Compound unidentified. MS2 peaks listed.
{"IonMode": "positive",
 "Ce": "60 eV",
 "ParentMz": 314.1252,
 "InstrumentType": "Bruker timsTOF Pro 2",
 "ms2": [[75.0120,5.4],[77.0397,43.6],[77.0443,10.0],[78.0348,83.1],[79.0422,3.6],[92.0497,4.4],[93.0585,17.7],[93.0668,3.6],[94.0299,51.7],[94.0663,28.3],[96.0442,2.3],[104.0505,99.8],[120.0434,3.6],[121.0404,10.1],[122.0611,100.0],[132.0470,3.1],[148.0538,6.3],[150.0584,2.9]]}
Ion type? [M+H]+
What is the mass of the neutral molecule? 313.1175
Precursor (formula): C15H16N5O3+
Major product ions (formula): 122.0611 C7H8NO+, 104.0505 C7H6N+, 78.0348 C5H4N+
Any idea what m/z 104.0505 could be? C7H6N+
Single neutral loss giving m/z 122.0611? C8H8N4O2
Which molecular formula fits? C15H15N5O3
Unsaturation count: 11
Does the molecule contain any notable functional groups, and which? amide, pyridine, furan
Candidate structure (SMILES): CCOc1cccnc1C(=O)NCc1nc(-c2ccco2)n[nH]1
